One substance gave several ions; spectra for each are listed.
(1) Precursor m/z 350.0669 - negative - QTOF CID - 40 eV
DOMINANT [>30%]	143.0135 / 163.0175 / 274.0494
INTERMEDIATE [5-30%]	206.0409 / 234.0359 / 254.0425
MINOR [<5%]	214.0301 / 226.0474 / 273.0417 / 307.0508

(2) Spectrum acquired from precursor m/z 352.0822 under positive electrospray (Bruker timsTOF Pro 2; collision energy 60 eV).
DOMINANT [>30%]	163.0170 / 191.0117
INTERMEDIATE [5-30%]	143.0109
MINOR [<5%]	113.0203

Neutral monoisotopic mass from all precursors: 351.0742 from 350.0669 as [M-H]-, 351.0749 from 352.0822 as [M+H]+.
Formula: C15H9F4N5O
Fragments: from the [M+H]+ precursor, 191.0117 C8H3F4O+; 163.0170 C7H3F4+; 143.0109 C7H2F3+
Smiles: O=C(Nc1ccccc1-c1nn[nH]n1)c1cccc(C(F)(F)F)c1F
